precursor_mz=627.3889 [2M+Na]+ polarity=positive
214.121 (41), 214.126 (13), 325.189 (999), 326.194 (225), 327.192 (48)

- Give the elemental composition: C18H26N2O2
- rdbe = 7
- Groups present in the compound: urea; benzene ring
- Structure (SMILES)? CC(NC(=O)N(CCc1ccccc1)C1CCOC1)C1CC1
- Instrument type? Bruker timsTOF Pro 2
- Collision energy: 60 eV
- Collision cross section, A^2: 250.9
